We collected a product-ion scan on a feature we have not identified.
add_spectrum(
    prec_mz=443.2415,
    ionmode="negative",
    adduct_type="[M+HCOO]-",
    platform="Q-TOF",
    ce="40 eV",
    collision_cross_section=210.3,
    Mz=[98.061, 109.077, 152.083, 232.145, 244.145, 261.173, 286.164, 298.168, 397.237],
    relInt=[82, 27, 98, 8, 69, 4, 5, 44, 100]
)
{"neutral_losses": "CH2O2 (formic acid from the adduct) to 397.237", "formula": "C21H30N6O2", "rdbe": "10", "smiles": "CC(C)n1cc(C(=O)N2CC(CNC(=O)C3(C)CC3)C(c3cncn3C)C2)cn1"}
